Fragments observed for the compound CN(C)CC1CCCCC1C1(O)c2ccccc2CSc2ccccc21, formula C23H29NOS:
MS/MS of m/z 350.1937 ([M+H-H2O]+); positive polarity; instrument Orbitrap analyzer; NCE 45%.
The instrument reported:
  58.0648; 1.000
  84.0804; 0.072
  91.0538; 0.061
  110.0960; 0.082
  117.0695; 0.055
  123.0258; 0.191
  124.1116; 0.183
  129.0693; 0.124
  178.0772; 0.196
  179.0848; 0.055
  204.0925; 0.069
  211.0571; 0.376
  215.0854; 0.066
  222.0490; 0.081
  223.0571; 0.426
  229.1008; 0.060
  235.0556; 0.061
  237.0723; 0.104
  350.1913; 0.072
